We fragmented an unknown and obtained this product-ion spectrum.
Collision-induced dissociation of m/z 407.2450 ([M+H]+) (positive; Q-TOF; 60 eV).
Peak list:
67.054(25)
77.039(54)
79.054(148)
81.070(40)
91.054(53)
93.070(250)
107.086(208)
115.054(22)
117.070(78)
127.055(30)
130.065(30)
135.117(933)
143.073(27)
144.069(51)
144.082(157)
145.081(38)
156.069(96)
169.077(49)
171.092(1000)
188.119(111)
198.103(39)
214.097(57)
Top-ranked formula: C24H30N4O2
Which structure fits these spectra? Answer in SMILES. O=C(CNC(=O)C12CC3CC(CC(C3)C1)C2)NC(C)c1ccc(-n2ccnc2)cc1
